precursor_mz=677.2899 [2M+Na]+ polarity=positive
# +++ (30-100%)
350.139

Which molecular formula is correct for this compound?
C17H18FN5O
Instrument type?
Bruker timsTOF Pro 2
Which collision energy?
20/40/60 eV combined
Collision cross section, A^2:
244.6
